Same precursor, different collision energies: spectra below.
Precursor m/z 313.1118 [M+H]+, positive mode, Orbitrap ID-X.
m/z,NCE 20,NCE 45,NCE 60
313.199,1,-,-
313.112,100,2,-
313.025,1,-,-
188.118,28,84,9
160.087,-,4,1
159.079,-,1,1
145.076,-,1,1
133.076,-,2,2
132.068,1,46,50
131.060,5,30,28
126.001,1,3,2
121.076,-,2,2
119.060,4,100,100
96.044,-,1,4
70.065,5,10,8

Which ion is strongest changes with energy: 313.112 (C16H17N4OS+) at the low end, 119.060 (C7H7N2+) at the high end.
{"fragments": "188.118 C11H14N3+, 132.068 C8H8N2+, 131.060 C8H7N2+, 119.060 C7H7N2+", "formula": "C16H16N4OS", "smiles": "O=C(Nc1cccs1)N(Cc1cnc2ccccn12)C1CC1"}
